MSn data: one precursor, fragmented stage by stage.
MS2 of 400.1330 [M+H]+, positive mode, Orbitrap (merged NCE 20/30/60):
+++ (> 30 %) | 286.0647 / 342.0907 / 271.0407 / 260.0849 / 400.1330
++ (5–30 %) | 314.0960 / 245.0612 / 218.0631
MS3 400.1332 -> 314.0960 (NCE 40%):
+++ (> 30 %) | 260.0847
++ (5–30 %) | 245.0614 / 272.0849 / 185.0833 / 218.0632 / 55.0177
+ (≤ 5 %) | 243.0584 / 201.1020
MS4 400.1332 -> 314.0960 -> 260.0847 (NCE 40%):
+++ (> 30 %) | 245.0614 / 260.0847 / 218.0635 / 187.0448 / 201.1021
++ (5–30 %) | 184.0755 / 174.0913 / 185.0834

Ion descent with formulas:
C20H22N3O4S+ -(C4H6O2)-> C16H16N3O2S+ -(C3H2O)-> C13H14N3OS+
formula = C20H21N3O4S
smiles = COc1ccc2[nH]c(C)c(-c3csc(NC(=O)C4CC(=O)OC4(C)C)n3)c2c1
